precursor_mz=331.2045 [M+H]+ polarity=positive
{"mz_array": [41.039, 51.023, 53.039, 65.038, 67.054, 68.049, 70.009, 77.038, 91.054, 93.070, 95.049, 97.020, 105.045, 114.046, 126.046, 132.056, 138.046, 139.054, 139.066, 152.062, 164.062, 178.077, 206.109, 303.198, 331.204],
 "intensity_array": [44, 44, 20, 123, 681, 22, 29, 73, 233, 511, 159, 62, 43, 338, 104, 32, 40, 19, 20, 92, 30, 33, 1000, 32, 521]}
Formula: C17H23FN6
Fragments: 206.109 C11H13FN3+, 114.046 C4H5FN3+, 93.070 C7H9+, 91.054 C7H7+, 67.054 C5H7+
Groups: piperidine, pyrrolidine, pyrimidine, aryl fluoride
Smiles: CC(C)(C)c1cn(C2CC3CCC(C2)N3c2ncncc2F)nn1
Instrument: Orbitrap ID-X, MSn scans merged into one pseudo-MS2
Collision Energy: merged NCE 20/30/40/60
